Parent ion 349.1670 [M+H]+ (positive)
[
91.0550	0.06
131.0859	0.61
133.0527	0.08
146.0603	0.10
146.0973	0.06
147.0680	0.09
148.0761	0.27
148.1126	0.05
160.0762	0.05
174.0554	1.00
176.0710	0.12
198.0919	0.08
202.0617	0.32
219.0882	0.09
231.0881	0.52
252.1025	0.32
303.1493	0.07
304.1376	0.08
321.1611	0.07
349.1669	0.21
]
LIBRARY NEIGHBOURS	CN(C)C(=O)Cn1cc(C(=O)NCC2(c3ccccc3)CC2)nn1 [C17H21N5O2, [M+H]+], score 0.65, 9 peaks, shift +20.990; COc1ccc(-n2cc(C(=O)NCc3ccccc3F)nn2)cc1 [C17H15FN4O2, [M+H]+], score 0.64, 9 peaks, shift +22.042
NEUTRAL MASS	348.1586
FORMULA	C20H20N4O2
DIAGNOSTIC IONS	91.0550 = benzyl/tropylium
RDBE	13
SMILES	c1ccc(OC)cc1-n1cc(C(=O)N2CCC2Cc2ccccc2)nn1
INSTRUMENT	Bruker timsTOF Pro 2
COLLISION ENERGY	20 eV
CCS	185.4
